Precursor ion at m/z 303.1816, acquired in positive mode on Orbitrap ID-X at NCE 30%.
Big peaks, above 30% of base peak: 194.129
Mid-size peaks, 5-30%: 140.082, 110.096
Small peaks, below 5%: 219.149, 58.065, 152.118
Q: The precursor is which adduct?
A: [M+H]+
Q: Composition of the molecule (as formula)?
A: C16H22N4O2
Q: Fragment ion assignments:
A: 194.129 C10H16N3O+, 140.082 C6H10N3O+, 110.096 C7H12N+
Q: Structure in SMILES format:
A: Cc1cccc(OCC2CCCN(Cc3noc(C)n3)C2)n1
